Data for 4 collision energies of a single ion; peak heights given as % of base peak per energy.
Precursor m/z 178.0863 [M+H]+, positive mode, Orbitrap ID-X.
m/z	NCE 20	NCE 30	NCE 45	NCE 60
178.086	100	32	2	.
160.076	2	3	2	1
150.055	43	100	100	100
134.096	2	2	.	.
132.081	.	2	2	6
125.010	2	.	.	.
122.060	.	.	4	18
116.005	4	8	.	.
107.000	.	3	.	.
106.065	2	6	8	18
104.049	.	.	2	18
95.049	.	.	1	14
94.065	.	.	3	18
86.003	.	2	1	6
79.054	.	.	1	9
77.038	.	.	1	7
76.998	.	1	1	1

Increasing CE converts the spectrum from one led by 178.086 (C10H12NO2+) to one led by 150.055 (C8H8NO2+).
{"fragments": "150.055 C8H8NO2+; 122.060 C7H8NO+; 106.065 C7H8N+; 104.049 C7H6N+; 95.049 C6H7O+; 94.065 C6H8N+", "formula": "C10H11NO2", "smiles": "OC(=O)c1ccc2c(c1)CCCN2"}
